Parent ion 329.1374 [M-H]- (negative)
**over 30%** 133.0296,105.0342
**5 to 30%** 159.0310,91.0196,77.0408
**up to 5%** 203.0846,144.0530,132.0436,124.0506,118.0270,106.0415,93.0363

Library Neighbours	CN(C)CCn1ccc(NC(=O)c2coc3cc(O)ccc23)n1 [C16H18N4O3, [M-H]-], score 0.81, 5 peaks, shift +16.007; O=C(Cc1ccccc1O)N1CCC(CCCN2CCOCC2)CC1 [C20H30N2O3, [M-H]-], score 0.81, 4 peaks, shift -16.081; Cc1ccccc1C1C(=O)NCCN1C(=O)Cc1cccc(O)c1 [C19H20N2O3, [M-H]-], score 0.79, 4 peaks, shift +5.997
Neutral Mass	330.1440
Formula	C15H18N6O3
Fragments	203.0846 C11H11N2O2-, 133.0296 C8H5O2-, 132.0436 C8H6NO-, 105.0342 C7H5O-, 93.0363 C6H5O-, 91.0196 C6H3O-, 77.0408 C6H5-
Groups	amide; methoxy; benzene ring; piperazine
Smiles	C(=O)(Cn1cnnn1)N1CCN(C(=O)c2ccccc2OC)CC1
Instrument	Bruker timsTOF Pro 2
Collision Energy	60 eV
Ccs	186.4
